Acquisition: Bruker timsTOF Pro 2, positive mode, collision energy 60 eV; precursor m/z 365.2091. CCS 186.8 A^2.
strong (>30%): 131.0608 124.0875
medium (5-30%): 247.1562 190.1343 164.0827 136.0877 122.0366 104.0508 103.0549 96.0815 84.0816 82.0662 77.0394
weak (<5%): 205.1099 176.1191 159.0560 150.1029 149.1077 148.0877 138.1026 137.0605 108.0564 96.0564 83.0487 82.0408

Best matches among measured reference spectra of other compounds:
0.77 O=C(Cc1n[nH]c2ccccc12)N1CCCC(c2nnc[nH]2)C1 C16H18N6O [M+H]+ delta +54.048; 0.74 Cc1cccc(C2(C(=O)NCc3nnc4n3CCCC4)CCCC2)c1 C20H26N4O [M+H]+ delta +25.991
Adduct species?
[M+H]+
Proposed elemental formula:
C20H24N6O
Anything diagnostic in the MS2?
84.0816 = tetrahydropyridinium (piperidine type), 77.0394 = phenyl
Substructures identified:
amide; benzene ring; piperidine; pyrazole
Translate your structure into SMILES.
O=C(Cn1cc2ccccc2n1)N1CCCCC1c1nnc2n1CCCC2
